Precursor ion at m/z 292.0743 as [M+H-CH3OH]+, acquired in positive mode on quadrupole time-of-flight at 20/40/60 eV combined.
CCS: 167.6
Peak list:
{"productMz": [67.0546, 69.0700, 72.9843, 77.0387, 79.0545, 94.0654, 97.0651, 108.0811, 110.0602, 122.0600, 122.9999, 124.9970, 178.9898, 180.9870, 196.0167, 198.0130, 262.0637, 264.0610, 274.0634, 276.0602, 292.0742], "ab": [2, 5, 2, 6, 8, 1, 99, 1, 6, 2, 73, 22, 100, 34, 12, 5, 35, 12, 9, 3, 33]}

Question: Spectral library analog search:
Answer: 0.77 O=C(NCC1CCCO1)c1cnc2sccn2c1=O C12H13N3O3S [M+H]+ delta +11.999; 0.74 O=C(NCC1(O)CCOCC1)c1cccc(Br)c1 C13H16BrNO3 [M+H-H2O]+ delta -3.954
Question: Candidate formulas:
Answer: C16H18ClNO4 (+2.5 ppm), C10H20ClF2NO6 (-4.6 ppm), C14H15ClFN5O (-5.2 ppm), C17H13N3O4 (+8.1 ppm); 61 CHNOPSFCl formulas within 10 ppm
Question: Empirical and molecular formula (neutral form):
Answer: C16H18ClNO4
Question: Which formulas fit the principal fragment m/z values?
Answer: 178.9898 C9H4ClO2+, 122.9999 C7H4Cl+, 97.0651 C6H9O+
Question: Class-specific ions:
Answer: 77.0387 = phenyl
Question: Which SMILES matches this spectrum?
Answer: COC1(CNC(=O)c2cc3cc(Cl)ccc3o2)CCOCC1
